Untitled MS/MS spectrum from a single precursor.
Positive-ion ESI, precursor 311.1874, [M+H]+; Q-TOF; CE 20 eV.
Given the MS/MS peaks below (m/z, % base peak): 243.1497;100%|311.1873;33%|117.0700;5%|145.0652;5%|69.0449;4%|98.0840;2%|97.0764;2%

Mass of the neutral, [M+H]+ basis: 311.1874 - 1.0073 = 310.1801 Da
Within 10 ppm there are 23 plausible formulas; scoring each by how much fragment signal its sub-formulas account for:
C18H22N4O +2.5 ppm, 100%
C8H20F2N10O +3.7 ppm, 100%
C11H19FN10 +7.4 ppm, 100%
Same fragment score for C18H22N4O and C11H19FN10; reported formula C18H22N4O (error +2.5 ppm, RDBE 10).
Explained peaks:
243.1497 C15H19N2O+, loss of C3H4N2
145.0652 C10H9O+, loss of C8H14N4
117.0700 C9H9+, loss of C9H14N4O
69.0449 C3H5N2+, loss of C15H18N2O
Proposed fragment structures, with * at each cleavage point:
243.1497 *C1CN(C(=O)C2(c3ccccc3)CC2)CCN1C
145.0652 *C(=O)C1(c2ccccc2)CC1
117.0700 *C1(c2ccccc2)CC1
69.0449 *c1ncc[nH]1
Taken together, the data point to 2-(1H-imidazol-2-yl)-1-methyl-4-(1-phenylcyclopropanecarbonyl)piperazine (C18H22N4O; CN1CCN(C(=O)C2(c3ccccc3)CC2)CC1c1ncc[nH]1).
